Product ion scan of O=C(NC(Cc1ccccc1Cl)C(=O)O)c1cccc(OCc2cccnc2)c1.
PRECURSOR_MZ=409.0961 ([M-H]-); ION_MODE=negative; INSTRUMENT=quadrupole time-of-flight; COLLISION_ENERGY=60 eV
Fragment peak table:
78.0344,7.0
92.0262,21.2
106.0416,4.6
112.0388,4.0
116.0495,13.9
121.0651,100.0
125.0166,34.9
146.0250,3.8
147.0331,12.6
148.0401,17.7
160.0400,39.6
236.0706,3.0
Collision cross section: 204.2
